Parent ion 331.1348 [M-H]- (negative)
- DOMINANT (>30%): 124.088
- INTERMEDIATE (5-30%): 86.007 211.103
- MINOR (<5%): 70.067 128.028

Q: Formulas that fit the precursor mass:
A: C15H20N6OS (+0.4 ppm), C12H21FN6O2S (-3.0 ppm), C12H27ClFN2O3P (-3.3 ppm), C17H26F2S2 (-7.0 ppm); 56 CHNOPSFCl formulas within 10 ppm
Q: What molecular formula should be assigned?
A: C15H20N6OS
Q: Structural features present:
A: urea; pyridine
Q: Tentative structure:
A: N1(C(=O)Nc2cccnc2)CCCN(c2nc(CC)ns2)CC1
Q: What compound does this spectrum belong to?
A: 4-(3-ethyl-1,2,4-thiadiazol-5-yl)-N-(pyridin-3-yl)-1,4-diazepane-1-carboxamide
Q: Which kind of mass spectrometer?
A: Bruker timsTOF Pro 2
Q: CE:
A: 40 eV
Q: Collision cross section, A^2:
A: 183.0
